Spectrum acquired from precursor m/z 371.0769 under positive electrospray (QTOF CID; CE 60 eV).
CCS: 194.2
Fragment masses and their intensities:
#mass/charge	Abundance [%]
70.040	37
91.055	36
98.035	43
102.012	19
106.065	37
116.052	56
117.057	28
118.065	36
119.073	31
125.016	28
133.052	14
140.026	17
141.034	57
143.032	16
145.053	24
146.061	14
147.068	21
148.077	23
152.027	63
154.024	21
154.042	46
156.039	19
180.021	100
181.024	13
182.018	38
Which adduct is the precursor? [M+H]+
Empirical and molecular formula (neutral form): C15H19ClN4OS2
Canonical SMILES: Cc1ccc(NC(=O)CSc2nnc(NCC(C)C)s2)c(Cl)c1
